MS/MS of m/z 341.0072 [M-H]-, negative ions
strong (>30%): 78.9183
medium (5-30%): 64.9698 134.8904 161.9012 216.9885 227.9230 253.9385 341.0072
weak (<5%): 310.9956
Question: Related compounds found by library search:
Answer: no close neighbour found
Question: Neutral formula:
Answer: C12H15BrN4OS
Question: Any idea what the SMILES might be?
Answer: Brc1cc2ncnc(NCCN3CCOCC3)c2s1
Question: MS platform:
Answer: Orbitrap ID-X
Question: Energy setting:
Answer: NCE 45%
